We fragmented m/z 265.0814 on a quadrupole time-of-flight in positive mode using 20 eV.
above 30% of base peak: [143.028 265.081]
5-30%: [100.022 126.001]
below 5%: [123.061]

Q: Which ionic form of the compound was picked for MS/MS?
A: [M+H]+
Q: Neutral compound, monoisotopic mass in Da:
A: 264.0733
Q: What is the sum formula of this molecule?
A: C13H13FN2OS
Q: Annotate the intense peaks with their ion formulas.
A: 143.028 C5H7N2OS+, 126.001 C5H4NOS+, 100.022 C4H6NS+
Q: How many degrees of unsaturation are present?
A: 8
Q: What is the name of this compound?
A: N-[1-(4-fluorophenyl)ethyl]-4-methyl-1,3-thiazole-5-carboxamide
Q: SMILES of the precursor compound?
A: Cc1ncsc1C(=O)NC(C)c1ccc(F)cc1
